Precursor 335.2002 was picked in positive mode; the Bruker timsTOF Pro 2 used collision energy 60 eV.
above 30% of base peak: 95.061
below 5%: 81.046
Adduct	[M+H]+
Formula	C16H23FN6O
Smiles	CN(CC1CC(F)CN1Cc1cnn(C)c1)C(=O)Cc1ccn[nH]1
